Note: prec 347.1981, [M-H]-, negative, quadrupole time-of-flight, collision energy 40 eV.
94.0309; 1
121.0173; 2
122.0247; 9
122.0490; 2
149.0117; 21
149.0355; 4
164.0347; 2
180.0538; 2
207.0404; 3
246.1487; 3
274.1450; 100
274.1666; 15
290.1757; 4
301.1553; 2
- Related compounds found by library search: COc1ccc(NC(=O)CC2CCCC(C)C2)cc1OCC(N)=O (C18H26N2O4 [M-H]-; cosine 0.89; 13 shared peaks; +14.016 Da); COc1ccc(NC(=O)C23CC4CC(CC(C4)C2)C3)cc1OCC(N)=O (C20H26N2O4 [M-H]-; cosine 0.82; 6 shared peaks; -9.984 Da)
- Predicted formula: C19H28N2O4
- Molecular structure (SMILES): COc1ccc(NC(=O)CC(C)C2CCCCC2)cc1OCC(N)=O
